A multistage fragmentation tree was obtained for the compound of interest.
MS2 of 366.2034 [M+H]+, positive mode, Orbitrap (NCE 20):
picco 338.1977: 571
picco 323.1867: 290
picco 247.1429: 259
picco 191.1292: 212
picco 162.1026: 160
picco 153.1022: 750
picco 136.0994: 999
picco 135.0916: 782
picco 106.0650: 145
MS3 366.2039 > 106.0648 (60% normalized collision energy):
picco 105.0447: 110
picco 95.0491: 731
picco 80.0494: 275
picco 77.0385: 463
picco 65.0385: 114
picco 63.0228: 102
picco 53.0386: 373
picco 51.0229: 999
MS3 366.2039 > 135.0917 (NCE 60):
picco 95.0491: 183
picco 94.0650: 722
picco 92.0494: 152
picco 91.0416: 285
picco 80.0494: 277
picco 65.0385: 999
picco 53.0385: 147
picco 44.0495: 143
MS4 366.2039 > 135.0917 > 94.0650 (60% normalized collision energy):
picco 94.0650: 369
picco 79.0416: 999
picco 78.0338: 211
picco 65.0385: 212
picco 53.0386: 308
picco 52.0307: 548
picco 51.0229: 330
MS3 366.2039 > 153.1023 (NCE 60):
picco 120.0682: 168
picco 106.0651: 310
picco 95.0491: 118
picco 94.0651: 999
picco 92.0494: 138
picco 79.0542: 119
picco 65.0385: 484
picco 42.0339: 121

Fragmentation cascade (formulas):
C19H24N7O+ -(C12H16N6O)-> C7H8N+
C19H24N7O+ -(C11H13N5O)-> C8H11N2+ -(C2H3N)-> C6H8N+
Formula	C19H23N7O
Smiles	Cc1nnnn1C(Cc1ccccc1)C(=O)NCc1cccc(N(C)C)n1
